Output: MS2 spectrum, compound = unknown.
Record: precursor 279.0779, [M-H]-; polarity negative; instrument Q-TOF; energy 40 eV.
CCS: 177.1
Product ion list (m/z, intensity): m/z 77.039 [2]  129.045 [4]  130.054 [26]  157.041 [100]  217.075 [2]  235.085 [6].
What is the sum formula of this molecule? C16H12N2O3
Please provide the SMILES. O=C(O)c1cccc(C(=O)Nc2ccc3[nH]ccc3c2)c1
Which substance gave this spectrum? 3-[(1H-indol-5-yl)carbamoyl]benzoic acid
